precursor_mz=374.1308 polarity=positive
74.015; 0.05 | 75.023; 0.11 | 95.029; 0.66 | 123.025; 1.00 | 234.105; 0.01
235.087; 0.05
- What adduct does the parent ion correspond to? [M+H]+
- Formulas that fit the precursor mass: C22H16FN3O2 (+2.3 ppm), C14H20F5N3OS (-3.2 ppm), C22H19N3OS (-3.6 ppm), C17H14F3N7 (-7.4 ppm), C10H23N5O8S (-8.6 ppm); 105 CHNOPSFCl formulas within 10 ppm
- Proposed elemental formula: C22H16FN3O2
- Main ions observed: 123.025 C7H4FO+; 95.029 C6H4F+; 75.023 C6H3+
- Which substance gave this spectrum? 3-fluoro-N-[2-(3-hydroxyquinoxalin-2-yl)-4-methylphenyl]benzamide
- Structure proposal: Cc1ccc(NC(=O)c2cccc(F)c2)c(-c2nc3ccccc3nc2O)c1
- Which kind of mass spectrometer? Bruker timsTOF Pro 2
- Collision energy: 60 eV
- CCS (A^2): 186.1
